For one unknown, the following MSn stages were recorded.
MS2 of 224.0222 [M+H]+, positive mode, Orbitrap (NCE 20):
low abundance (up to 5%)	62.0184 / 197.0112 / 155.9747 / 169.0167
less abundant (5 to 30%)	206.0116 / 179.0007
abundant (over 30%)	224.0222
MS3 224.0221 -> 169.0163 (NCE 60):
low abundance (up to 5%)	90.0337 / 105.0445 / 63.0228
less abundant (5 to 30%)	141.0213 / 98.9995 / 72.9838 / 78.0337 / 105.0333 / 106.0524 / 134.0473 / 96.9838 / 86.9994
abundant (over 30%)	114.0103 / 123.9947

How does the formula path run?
C9H7ClN3O2+ -(C2HNO)-> C7H6ClN2O+
formula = C9H6ClN3O2
name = 5-CHLORO-2-(1H-1,2,4-TRIAZOL-1-YL)BENZOIC ACID
smiles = O=C(O)c1cc(Cl)ccc1-n1cncn1
